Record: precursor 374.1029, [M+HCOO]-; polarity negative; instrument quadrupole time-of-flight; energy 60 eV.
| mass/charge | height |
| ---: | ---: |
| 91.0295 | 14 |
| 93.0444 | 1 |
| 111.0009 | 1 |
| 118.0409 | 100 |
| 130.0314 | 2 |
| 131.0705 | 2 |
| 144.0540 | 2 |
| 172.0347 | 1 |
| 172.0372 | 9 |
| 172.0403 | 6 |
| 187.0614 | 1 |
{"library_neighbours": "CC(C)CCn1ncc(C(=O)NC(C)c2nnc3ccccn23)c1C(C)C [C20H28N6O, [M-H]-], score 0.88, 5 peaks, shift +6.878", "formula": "C16H16ClN5O", "fragments": "118.0409 C6H4N3-", "name": "1-[(4-chlorophenyl)methyl]-3-(1-{[1,2,4]triazolo[4,3-a]pyridin-3-yl}ethyl)urea", "smiles": "CC(NC(=O)NCc1ccc(Cl)cc1)c1nnc2ccccn12"}
